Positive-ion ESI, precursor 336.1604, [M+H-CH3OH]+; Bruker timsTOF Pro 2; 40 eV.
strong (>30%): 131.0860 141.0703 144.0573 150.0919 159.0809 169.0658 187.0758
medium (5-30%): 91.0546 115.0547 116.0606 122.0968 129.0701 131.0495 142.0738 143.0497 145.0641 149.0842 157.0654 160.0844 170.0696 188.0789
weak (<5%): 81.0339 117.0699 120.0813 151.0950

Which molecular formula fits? C22H25NO4
Structure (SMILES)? COCc1ccc(C2CCCN2C(=O)C2CC23CCOc2ccccc23)o1
